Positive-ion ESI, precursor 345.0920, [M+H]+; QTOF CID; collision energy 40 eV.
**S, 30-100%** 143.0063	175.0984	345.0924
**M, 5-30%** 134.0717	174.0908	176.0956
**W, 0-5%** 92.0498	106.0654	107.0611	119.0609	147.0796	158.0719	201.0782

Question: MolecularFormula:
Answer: C17H14ClFN4O
Question: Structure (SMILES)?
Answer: c1(C)nc(-c2cccc(NC(=O)Cc3ccc(F)cc3Cl)c2)n[nH]1
